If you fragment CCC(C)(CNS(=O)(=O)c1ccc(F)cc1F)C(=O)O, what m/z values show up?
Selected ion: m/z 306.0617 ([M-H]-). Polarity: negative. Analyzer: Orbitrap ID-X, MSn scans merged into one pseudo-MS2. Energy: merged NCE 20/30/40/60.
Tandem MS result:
50.0035 : 6
73.0083 : 5 C6H-
76.0192 : 15
77.9653 : 79 NO2S-
88.0192 : 8
93.0146 : 20 C6H2F-
104.0142 : 8
113.0209 : 8 C6H3F2-
124.0203 : 9
171.9873 : 67 C6H3FNO2S-
191.9935 : 100 C6H4F2NO2S-
306.0612 : 18 C12H14F2NO4S-
